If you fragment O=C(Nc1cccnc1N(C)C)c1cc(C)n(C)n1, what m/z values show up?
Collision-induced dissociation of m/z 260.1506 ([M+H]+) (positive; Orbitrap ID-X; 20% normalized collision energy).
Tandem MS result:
260.151  100 C13H18N5O+; 141.066  63; 123.055  24 C6H7N2O+; 242.140  9 C13H16N5+; 136.087  5 C7H10N3+; 227.116  5 C12H13N5+
